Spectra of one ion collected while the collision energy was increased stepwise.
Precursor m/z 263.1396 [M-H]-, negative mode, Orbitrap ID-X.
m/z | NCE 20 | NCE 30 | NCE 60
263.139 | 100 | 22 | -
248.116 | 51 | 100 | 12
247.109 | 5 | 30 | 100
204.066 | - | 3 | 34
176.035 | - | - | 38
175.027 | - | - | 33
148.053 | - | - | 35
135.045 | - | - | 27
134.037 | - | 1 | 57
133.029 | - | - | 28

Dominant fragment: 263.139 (C14H19N2O3-) at low energy, 247.109 (C13H15N2O3-) at high energy.
Formula: C14H20N2O3
Class: Phenylpropanoids and polyketides / Cinnamic acids and derivatives
Np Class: Alkaloids / Ornithine alkaloids
Smiles: COc1cc(C=CC(=O)NCCCCN)ccc1O
Name: Feruloylputrescine
Reported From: Solanum tuberosum, Nicotiana tabacum
